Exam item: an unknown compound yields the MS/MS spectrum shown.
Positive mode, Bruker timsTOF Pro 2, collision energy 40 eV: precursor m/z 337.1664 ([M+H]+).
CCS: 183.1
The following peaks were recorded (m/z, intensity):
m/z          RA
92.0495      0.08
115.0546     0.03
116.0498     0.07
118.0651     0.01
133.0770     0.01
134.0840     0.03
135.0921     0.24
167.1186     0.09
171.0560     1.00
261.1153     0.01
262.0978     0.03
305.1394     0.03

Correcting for [M+H]+, the parent compound comes out at 337.1664 - 1.0073 = 336.1591 Da.
44 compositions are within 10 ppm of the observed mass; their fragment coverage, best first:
C19H20N4O2 +1.5 ppm, 99%
C12H17FN10O +6.1 ppm, 98%
C16H21FN4O3 -1.9 ppm, 96%
C17H25N2O3P -3.4 ppm, 96%
Formula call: C19H20N4O2 | +1.5 ppm | RDBE 12
Working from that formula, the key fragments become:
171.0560 C10H7N2O+, loss of C9H14N2O
167.1186 C9H15N2O+, loss of C10H6N2O
135.0921 C8H11N2+, loss of C11H10N2O2
134.0840 C8H10N2+, loss of C11H11N2O2
116.0498 C8H6N+, loss of C11H15N3O2
92.0495 C6H6N+, loss of C13H15N3O2
Candidate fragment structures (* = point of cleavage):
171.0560 *C(=O)c1cc(-c2ccccc2)[nH]n1
167.1186 *N(CCOC)Cc1ccccn1
135.0921 *CCN(*)Cc1ccccn1
134.0840 *CCN(*)Cc1ccccn1
Taken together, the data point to COCCN(Cc1ccccn1)C(=O)c1cc(-c2ccccc2)[nH]n1 (C19H20N4O2).
